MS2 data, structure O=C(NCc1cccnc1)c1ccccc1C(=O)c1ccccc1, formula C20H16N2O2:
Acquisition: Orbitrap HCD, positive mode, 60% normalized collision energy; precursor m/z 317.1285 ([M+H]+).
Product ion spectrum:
"221.071","6"
"209.060","100"
"208.076","11"
"181.065","2"
"153.070","28"
"152.062","11"
"130.029","4"
"110.060","7"
"105.033","5"
"92.049","3"
"82.065","4"
